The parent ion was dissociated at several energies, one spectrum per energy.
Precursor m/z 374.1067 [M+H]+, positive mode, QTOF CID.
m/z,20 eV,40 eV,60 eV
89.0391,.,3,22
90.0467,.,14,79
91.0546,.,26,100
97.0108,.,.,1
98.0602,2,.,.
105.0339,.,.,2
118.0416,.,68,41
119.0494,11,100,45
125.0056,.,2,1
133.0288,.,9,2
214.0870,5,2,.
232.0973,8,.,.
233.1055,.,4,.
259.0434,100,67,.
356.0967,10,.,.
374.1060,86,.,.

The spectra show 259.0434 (C14H11O3S+) as the strongest signal at low energy, with 91.0546 (C7H7+) taking its place at high energy.
Q: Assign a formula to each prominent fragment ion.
259.0434 C14H11O3S+; 119.0494 C8H7O+; 118.0416 C8H6O+; 91.0546 C7H7+; 90.0467 C7H6+; 89.0391 C7H5+
So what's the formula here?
C19H19NO5S
Compound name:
1-{3-[(benzenesulfonyl)methyl]benzoyl}pyrrolidine-3-carboxylic acid
Suggested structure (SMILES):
O=C(O)C1CCN(C(=O)c2cccc(CS(=O)(=O)c3ccccc3)c2)C1
